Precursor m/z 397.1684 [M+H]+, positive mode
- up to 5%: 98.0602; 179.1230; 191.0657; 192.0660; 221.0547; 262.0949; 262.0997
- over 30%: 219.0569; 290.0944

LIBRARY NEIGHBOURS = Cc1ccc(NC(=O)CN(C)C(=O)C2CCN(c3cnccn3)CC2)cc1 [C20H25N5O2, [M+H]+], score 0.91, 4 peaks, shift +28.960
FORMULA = C21H21FN4O3
PRECURSOR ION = C21H22FN4O3+
FRAGMENTS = 290.0944 C14H13FN3O3+, 219.0569 C11H8FN2O2+
SMILES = Cc1ccc(NC(=O)CN(C)C(=O)CCc2nc(-c3ccc(F)cc3)no2)cc1
INSTRUMENT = Bruker timsTOF Pro 2
COLLISION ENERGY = 20 eV
CCS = 190.5
